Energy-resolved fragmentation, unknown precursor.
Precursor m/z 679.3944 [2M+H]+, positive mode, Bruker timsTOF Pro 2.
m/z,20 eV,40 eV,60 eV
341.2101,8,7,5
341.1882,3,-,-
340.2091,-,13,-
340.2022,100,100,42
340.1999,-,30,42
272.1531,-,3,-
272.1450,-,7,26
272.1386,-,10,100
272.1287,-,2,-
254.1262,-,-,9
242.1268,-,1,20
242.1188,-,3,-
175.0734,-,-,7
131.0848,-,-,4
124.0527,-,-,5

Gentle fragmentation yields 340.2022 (C20H26N3O2+) as the main ion, while stronger fragmentation makes 272.1386 (C15H18N3O2+) the main ion.
Which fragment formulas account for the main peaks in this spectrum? 340.2022 C20H26N3O2+, 272.1386 C15H18N3O2+, 242.1268 C14H16N3O+. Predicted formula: C20H25N3O2. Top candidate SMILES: c1(NC(=O)c2cccc(C3CCOC3)c2)cnn(C2CCCC2)c1C.
